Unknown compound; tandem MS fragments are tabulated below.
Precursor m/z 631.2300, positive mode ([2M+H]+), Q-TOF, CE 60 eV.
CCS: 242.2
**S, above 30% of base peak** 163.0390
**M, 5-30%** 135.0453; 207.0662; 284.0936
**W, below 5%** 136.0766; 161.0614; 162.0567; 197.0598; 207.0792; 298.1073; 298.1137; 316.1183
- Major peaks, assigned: 284.0936 C16H14NO4+, 207.0662 C11H11O4+, 197.0598 C13H9O2+, 163.0390 C9H7O3+, 135.0453 C8H7O2+
- Annotate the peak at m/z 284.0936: C16H14NO4+
- Determine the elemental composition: C17H17NO5
- Sum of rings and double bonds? 10
- What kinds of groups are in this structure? ester, amide, methoxy, benzene ring, morpholine, furan
- Predicted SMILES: COC(=O)c1cccc(C(=O)N2CCOC(c3ccco3)C2)c1
